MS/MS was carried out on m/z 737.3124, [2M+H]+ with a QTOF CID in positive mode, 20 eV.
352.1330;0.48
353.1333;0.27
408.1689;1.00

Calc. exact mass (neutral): 368.1536. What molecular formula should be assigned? C21H21FN2O3.
